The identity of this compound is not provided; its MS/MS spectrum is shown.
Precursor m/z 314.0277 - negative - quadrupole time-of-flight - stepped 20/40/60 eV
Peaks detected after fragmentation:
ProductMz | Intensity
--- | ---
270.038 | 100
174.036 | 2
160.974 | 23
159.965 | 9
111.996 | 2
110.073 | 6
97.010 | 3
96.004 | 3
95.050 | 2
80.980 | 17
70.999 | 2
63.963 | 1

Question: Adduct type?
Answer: [M-H]-
Question: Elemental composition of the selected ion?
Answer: C11H12N3O4S2-
Question: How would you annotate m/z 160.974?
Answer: C5H5O2S2-
Question: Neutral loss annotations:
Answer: CO2 (carbon dioxide) to 270.038
Question: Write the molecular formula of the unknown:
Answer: C11H13N3O4S2
Question: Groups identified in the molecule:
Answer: carboxylic acid; aniline nitrogen; sulfonamide; thiophene; pyrazole
Question: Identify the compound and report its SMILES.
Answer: Cc1cc(S(=O)(=O)N(C)c2ccn(C)n2)sc1C(=O)O
